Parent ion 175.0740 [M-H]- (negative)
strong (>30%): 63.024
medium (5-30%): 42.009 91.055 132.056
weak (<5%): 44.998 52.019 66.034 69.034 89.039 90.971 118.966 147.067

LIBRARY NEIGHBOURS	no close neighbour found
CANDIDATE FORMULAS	C9H11F3 (0.0 ppm), C7H8N6 (+1.3 ppm)
FORMULA	C7H8N6
CLASS	Tetrazoles
GROUPS	pyrazole
SMILES	C1Cc2[nH]nc(-c3nn[nH]n3)c2C1
INSTRUMENT	Orbitrap ID-X
COLLISION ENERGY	NCE 60
